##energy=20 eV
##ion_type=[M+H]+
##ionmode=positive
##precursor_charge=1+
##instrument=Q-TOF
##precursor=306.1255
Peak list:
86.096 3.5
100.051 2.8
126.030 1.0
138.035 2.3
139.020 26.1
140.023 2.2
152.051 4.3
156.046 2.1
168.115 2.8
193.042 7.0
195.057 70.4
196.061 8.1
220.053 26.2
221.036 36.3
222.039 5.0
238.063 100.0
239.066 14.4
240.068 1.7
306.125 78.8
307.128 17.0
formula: C15H16FN3O3
smiles: O=C(Cc1noc(-c2ccc(O)cc2F)n1)NC1CCCC1
